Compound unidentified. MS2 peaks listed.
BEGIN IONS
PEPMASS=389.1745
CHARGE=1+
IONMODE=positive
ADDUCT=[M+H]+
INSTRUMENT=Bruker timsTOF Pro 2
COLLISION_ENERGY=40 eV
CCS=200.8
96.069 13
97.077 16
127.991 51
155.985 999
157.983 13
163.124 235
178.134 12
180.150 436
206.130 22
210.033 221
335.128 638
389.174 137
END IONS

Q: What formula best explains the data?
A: C20H25ClN4O2
Q: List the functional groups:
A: amide; pyridine; piperidine; imidazole; aryl chloride
Q: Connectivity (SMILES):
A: Cn1ccnc1CC1CCN(C(=O)c2cnc(OCC3CC3)c(Cl)c2)CC1
